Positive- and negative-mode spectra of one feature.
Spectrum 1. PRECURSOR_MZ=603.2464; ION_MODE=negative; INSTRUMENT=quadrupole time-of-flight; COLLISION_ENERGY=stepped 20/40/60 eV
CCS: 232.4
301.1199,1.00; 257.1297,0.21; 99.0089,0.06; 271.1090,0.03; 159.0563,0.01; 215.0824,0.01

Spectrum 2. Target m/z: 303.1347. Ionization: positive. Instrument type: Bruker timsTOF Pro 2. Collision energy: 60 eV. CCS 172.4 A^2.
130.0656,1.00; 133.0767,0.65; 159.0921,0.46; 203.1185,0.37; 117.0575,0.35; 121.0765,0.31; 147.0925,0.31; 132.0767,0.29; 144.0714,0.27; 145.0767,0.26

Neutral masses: 302.1268 from 603.2464 as [2M-H]-; 302.1274 from 303.1347 as [M+H]+.
Based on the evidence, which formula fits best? C16H18N2O4
Write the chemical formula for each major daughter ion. from the [M+H]+ precursor, 203.1185 C12H15N2O+, 159.0921 C10H11N2+, 133.0767 C8H9N2+, 130.0656 C9H8N+, 117.0575 C8H7N+
Predicted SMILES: O=C(O)C1CC(=O)N(c2cccc(N3CCCCC3=O)c2)C1
